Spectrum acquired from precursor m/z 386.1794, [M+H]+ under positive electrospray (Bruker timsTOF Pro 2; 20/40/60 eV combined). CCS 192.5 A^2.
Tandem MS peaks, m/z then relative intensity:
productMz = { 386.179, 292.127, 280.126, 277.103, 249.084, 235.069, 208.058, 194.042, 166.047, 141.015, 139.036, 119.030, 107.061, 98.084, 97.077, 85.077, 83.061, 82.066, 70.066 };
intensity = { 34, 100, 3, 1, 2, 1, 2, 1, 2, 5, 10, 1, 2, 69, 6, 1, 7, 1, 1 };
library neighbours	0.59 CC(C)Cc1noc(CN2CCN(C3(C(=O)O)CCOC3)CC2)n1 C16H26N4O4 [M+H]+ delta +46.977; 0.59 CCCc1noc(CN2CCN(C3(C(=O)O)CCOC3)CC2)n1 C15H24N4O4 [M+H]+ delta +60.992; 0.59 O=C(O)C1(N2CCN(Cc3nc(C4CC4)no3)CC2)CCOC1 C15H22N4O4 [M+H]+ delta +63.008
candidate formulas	C12H23ClF3N9 (+1.1 ppm), C20H21F2N5O (+1.8 ppm), C15H28FNO9 (-7.0 ppm), C14H25F6NO4 (+8.7 ppm), C20H26F3NOS (+8.8 ppm); 76 CHNOPSFCl formulas within 10 ppm
formula	C20H21F2N5O
fragments	292.127 C15H16F2N3O+; 280.126 C14H16F2N3O+; 98.084 C5H10N2+; 97.077 C5H9N2+; 83.061 C4H7N2+
smiles	Fc1ccc(-c2nc(CN3CCN(CCc4cnccn4)CC3)co2)cc1F
